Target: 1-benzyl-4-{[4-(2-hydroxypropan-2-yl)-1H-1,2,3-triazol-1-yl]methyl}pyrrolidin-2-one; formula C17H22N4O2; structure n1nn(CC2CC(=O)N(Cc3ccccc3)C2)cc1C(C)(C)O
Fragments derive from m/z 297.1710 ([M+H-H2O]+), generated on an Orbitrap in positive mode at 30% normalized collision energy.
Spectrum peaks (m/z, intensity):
+++ [above 30% of base peak]: [91.0539 [C7H7+]]
++ [5-30%]: [215.1180; 164.1067 [C10H14NO+]; 96.0804 [C6H10N+]]
+ [below 5%]: [188.1068 [C12H14NO+]; 150.0910 [C9H12NO+]; 120.0805 [C8H10N+]; 98.0596 [C5H8NO+]]
